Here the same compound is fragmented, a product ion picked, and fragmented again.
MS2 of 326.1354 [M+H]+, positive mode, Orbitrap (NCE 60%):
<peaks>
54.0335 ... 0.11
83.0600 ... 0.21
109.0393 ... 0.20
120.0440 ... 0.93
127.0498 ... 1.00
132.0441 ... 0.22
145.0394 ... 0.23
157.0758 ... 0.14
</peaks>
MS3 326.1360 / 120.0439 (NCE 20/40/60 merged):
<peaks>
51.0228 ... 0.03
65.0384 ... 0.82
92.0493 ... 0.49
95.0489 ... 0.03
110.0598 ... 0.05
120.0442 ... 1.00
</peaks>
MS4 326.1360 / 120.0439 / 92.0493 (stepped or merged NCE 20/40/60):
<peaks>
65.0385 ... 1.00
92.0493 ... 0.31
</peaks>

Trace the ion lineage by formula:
C15H16N7O2+, minus C8H10N6O gives C7H6NO+, minus CO gives C6H6N+
formula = C15H15N7O2
smiles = n1(C)ccnc1C(=O)c1ccc(NC(=O)CCn2cnnn2)cc1
